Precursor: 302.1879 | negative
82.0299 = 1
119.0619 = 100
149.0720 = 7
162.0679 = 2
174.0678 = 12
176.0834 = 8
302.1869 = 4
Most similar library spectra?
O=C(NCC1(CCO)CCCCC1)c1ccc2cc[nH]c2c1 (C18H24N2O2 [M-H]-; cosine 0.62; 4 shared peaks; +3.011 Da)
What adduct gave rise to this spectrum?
[M-H]-
Monoisotopic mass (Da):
303.1947
Possible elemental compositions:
C17H25N3O2 (+1.6 ppm), C12H25F4N3O (+5.9 ppm), C10H22FN9O (+6.7 ppm); 10 CHNOPSFCl formulas within 10 ppm
Top-ranked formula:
C17H25N3O2
Assign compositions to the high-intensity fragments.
176.0834 C9H10N3O-; 174.0678 C9H8N3O-; 119.0619 C7H7N2-
Degrees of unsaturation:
7
Substructure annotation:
amide; alcohol; pyrimidine
SMILES:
CC1(C)CCC(O)(CNC(=O)c2cnc(C3CC3)nc2)CC1
Structure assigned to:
2-cyclopropyl-N-[(1-hydroxy-4,4-dimethylcyclohexyl)methyl]pyrimidine-5-carboxamide
Instrument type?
Bruker timsTOF Pro 2
Energy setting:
40 eV
CCS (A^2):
182.8
